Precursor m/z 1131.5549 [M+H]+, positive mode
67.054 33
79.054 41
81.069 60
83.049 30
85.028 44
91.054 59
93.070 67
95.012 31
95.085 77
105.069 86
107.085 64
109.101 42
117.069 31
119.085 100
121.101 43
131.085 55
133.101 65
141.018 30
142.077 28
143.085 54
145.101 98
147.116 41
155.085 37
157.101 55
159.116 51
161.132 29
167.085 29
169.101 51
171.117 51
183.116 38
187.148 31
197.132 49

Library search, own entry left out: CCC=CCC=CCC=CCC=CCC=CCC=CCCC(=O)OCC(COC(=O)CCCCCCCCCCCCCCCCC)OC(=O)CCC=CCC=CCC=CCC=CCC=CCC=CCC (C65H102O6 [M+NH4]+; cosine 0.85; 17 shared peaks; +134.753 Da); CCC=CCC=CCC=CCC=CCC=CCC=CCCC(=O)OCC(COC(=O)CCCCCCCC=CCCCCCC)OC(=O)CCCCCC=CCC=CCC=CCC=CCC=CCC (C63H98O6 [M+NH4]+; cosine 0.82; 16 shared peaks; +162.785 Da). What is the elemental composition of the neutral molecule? C55H86O24. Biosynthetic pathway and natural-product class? Terpenoids > Triterpenoids. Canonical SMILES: CC=C(C)C(=O)OC1C(O)C2(COC(C)=O)C(O)CC3(C)C(=CCC4C5(C)CCC(OC6OC(C(=O)O)C(OC7OC(CO)C(O)C(O)C7O)C(O)C6OC6OC(CO)C(O)C(O)C6O)C(C)(CO)C5CCC43C)C2CC1(C)C. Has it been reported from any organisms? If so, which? Aesculus chinensis, Aesculus hippocastanum. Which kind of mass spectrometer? Orbitrap ID-X. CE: 60% (normalized).
